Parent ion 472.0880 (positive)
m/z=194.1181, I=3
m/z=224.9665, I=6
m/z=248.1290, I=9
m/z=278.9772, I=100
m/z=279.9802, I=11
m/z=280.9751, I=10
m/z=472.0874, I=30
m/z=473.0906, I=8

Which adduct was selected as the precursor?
[M+H]+
Neutral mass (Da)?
471.0794
Predicted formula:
C22H22BrN3O4
Assigned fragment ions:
278.9772 C11H8BrN2O2+, 248.1290 C14H18NO3+, 224.9665 C8H6BrN2O+
Number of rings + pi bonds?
13
Candidate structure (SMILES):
CCOc1cc2c(cc1NC(=O)CCn1cnc3ccc(Br)cc3c1=O)OC(C)C2
Instrument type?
Bruker timsTOF Pro 2
Which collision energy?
20 eV
Collision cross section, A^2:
211.4
